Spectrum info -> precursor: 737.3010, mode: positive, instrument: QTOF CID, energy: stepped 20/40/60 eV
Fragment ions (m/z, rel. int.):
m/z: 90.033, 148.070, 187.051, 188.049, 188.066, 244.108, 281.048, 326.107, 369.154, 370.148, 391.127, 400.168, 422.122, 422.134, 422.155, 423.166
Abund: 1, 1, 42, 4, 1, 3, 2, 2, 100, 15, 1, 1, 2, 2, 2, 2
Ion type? [2M+H]+. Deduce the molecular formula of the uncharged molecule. C17H19F3N4O2. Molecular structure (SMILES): Cc1nnc(-c2ccc(C(=O)N3CCCN(CC(F)(F)F)CC3)cc2)o1.
